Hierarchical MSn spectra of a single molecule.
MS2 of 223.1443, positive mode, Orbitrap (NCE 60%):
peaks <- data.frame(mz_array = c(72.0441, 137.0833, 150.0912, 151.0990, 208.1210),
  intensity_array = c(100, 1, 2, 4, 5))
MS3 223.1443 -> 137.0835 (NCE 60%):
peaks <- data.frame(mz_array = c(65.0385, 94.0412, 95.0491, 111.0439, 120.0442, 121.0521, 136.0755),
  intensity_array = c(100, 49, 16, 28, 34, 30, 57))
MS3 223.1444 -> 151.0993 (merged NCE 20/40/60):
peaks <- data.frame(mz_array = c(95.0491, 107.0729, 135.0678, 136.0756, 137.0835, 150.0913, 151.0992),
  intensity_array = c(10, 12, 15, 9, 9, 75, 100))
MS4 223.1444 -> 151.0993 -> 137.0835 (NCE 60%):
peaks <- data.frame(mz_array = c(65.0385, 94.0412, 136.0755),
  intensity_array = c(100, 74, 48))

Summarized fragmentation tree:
C12H19N2O2+ -(C4H8NO)-> C8H11NO+
C12H19N2O2+ -(C3H6NO)-> C9H13NO+ -(CH2)-> C8H11NO+
1. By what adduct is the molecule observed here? [M]+
2. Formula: C12H19N2O2+
3. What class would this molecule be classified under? Phenoxy compounds
4. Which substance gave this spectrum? Neostigmine
5. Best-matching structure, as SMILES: CN(C)C(=O)Oc1cccc([N+](C)(C)C)c1
